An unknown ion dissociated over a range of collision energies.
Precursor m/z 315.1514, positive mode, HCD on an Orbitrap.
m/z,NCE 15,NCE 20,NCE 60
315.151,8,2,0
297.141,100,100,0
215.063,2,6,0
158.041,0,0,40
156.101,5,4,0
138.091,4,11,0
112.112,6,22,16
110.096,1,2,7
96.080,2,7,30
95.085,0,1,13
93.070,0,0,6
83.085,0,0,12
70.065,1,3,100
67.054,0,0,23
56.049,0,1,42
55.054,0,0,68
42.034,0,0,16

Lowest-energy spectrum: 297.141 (C15H19F2N2O2+) on top. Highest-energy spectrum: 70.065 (C4H8N+) on top.
1. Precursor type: [M+H]+
2. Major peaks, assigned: 297.141 C15H19F2N2O2+, 158.041 C7H6F2NO+, 138.091 C8H12NO+, 112.112 C7H14N+, 96.080 C6H10N+, 95.085 C7H11+, 83.085 C6H11+, 70.065 C4H8N+
3. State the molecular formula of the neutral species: C15H20F2N2O3
4. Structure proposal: CCC1(O)CCN(C(=O)Nc2cc(F)c(F)cc2OC)CC1
